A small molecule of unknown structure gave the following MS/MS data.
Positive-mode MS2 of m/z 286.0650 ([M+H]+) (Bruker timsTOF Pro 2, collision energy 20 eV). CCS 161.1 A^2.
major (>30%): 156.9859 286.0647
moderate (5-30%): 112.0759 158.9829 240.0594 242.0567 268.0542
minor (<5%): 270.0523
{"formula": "C13H13ClFNO3", "groups": "carboxylic acid, amide, benzene ring, piperidine, aryl fluoride, aryl chloride", "smiles": "O=C(O)C1CCN(C(=O)c2ccc(Cl)cc2F)CC1"}
